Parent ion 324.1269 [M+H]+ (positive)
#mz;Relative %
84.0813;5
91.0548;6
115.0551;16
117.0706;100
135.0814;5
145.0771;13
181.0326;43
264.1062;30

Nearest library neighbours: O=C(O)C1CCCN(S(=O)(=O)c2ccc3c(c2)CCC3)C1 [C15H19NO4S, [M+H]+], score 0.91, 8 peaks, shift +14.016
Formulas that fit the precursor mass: C16H21NO4S (+1.5 ppm), C17H22FNS2 (+5.7 ppm), C20H13N5 (+7.8 ppm), C10H21ClF3N3O3 (-8.4 ppm); 45 CHNOPSFCl formulas within 10 ppm
Formula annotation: C16H21NO4S
Substructure-indicative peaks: 91.0548 = benzyl/tropylium, 84.0813 = tetrahydropyridinium (piperidine type)
Q: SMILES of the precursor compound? O=C(O)CC1CCCCN1S(=O)(=O)c1ccc2c(c1)CCC2
Chemical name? 2-[1-(2,3-dihydro-1H-indene-5-sulfonyl)piperidin-2-yl]acetic acid
MS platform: Bruker timsTOF Pro 2
Which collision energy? 40 eV
Collision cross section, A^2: 170.5
